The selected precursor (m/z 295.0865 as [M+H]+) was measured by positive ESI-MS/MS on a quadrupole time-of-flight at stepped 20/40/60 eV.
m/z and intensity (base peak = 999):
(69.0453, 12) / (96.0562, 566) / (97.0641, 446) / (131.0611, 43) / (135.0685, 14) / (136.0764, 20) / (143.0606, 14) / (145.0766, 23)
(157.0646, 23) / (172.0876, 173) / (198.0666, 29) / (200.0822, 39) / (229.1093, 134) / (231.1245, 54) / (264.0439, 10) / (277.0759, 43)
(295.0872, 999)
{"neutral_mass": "294.0787", "precursor_ion": "C12H15N4O3S+", "fragments": "277.0759 C12H13N4O2S+; 96.0562 C4H6N3+", "neutral_losses": "H2O (water) to 277.0759", "formula": "C12H14N4O3S", "rdbe": "8", "groups": "amide, aniline nitrogen, sulfonamide, benzene ring, pyrazole", "name": "N-methyl-4-[(1-methyl-1H-pyrazol-3-yl)sulfamoyl]benzamide", "smiles": "CNC(=O)c1ccc(S(=O)(=O)Nc2ccn(C)n2)cc1"}
